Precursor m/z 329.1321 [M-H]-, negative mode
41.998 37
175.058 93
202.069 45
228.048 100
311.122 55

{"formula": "C18H22N2O2S", "fragments": "311.122 C18H19N2OS-, 228.048 C13H10NOS-, 202.069 C12H12NS-, 41.998 CNO-", "diagnostic_ions": "41.998 = cyanate", "rdbe": "9", "name": "5-benzyl-2-[(2,2-dimethylpropanoyl)amino]-4-methyl-3-thiophenecarboxamide", "smiles": "NC(=O)c1c(NC(=O)C(C)(C)C)sc(Cc2ccccc2)c1C", "instrument": "Orbitrap ID-X", "collision_energy": "NCE 45"}
